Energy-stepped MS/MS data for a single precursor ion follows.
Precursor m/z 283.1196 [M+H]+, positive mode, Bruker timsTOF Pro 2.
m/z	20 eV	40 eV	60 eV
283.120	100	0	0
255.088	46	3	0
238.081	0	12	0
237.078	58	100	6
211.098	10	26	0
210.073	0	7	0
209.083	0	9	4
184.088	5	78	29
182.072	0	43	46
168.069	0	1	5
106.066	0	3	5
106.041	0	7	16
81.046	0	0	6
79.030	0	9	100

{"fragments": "255.088 C13H11N4O2+, 237.078 C13H9N4O+, 211.098 C12H11N4+", "formula": "C15H14N4O2", "smiles": "CCOC(=O)Nc1c(-c2ccccc2)nc2ncccn12"}
